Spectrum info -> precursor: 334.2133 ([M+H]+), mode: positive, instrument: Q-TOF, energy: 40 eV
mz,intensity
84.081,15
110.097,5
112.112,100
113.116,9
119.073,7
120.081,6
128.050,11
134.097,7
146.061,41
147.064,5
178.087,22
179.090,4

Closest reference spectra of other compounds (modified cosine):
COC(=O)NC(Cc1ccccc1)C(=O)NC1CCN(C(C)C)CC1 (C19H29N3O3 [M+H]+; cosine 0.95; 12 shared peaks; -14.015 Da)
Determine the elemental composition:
C18H27N3O3
Write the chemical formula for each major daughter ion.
178.087 C10H12NO2+; 146.061 C9H8NO+; 134.097 C9H12N+; 128.050 C9H6N+; 120.081 C8H10N+; 119.073 C8H9N+; 112.112 C7H14N+; 84.081 C5H10N+
Marker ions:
120.081 = phenylalanine immonium; 84.081 = tetrahydropyridinium (piperidine type)
Can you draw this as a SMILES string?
CCN1CCC(NC(=O)C(Cc2ccccc2)NC(=O)OC)CC1
